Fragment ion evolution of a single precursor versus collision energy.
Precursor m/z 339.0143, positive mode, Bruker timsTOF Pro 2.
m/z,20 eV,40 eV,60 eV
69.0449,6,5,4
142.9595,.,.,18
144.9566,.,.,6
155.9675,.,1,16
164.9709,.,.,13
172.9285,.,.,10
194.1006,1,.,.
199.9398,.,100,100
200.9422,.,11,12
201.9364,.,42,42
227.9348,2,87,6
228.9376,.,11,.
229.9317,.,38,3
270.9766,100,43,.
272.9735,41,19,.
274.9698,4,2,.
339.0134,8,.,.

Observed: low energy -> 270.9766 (C10H8ClN2OS2+) base peak; high energy -> 199.9398 (C7H3ClNS2+) base peak.
1. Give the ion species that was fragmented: [M+H]+
2. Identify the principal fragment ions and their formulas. 270.9766 C10H8ClN2OS2+; 227.9348 C8H3ClNOS2+; 199.9398 C7H3ClNS2+; 164.9709 C7H3NS2+
3. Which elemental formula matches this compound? C13H11ClN4OS2
4. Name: 2-(5-chlorothiophen-2-yl)-N-[2-(1H-imidazol-1-yl)ethyl]-1,3-thiazole-5-carboxamide
5. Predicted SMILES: O=C(NCCn1ccnc1)c1cnc(-c2ccc(Cl)s2)s1
